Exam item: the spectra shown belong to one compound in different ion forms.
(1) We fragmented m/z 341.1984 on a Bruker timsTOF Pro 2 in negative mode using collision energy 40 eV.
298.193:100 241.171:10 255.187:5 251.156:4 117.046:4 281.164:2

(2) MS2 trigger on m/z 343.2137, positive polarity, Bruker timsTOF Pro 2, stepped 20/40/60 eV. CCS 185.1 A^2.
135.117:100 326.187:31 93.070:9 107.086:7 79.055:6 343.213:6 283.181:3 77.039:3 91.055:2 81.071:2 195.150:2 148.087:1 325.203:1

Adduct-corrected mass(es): 342.2057 from 341.1984 as [M-H]-; 342.2064 from 343.2137 as [M+H]+.
So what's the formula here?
C19H26N4O2
Major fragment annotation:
from the [M-H]- precursor, 298.193 C18H24N3O-, 255.187 C17H23N2-, 251.156 C17H19N2-, 241.171 C16H21N2-, 117.046 C7H5N2-
Write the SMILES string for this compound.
NC(=O)NC(=O)CNc1ccccc1NC12CC3CC(CC(C3)C1)C2
Proper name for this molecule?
[2-({2-[(adamantan-1-yl)amino]phenyl}amino)acetyl]urea
